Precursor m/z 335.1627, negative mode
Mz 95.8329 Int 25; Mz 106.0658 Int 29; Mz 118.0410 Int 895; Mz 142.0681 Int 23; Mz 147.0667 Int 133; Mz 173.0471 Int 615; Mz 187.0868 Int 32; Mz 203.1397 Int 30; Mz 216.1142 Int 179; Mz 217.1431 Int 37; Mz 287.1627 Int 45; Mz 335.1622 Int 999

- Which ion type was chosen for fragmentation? [M-H]-
- Formula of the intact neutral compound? C18H20N6O
- Substructures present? aniline nitrogen; urea; benzene ring; pyridine; pyrrolidine
- Which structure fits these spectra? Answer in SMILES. O=C(NCc1nnc2ccccn12)NC1CCN(c2ccccc2)C1
- Instrument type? Bruker timsTOF Pro 2
- Energy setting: 20/40/60 eV combined
- Collision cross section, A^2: 184.6
